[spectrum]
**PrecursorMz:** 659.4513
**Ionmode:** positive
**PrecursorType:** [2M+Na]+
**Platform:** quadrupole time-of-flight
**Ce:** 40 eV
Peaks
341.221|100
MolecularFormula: C19H30N2O2. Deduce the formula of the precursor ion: C38H60N4NaO4+.
